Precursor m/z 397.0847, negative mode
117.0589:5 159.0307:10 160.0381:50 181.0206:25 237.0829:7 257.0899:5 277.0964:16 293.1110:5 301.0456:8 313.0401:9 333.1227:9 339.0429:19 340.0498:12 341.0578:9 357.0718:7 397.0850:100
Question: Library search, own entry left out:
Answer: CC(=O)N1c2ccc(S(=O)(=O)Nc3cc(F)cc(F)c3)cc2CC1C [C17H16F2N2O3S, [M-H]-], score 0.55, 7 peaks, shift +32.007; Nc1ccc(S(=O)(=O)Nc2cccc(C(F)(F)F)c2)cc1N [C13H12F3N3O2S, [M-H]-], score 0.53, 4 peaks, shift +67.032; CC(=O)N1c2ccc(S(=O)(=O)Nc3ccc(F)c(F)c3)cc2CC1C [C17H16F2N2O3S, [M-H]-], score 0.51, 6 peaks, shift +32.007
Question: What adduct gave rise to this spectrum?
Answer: [M-H]-
Question: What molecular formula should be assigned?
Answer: C18H17F3N2O3S
Question: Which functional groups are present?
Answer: amide, aniline nitrogen, sulfonamide, benzene ring, aryl fluoride
Question: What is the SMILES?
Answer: CCC(=O)N1CCc2ccc(S(=O)(=O)Nc3ccc(F)c(C(F)F)c3)cc21
Question: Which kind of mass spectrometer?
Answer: Bruker timsTOF Pro 2
Question: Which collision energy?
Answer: 40 eV
Question: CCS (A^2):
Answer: 186.8
